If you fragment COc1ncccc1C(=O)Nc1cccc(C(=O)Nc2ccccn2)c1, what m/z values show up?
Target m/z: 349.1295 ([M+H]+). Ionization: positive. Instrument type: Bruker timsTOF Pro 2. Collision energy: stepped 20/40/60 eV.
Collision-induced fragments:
over 30%	136.040 / 255.077 / 349.130
5 to 30%	78.034 / 96.045 / 170.061 / 195.056 / 227.082
up to 5%	80.050 / 106.029 / 177.045
CCS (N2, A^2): 192.9
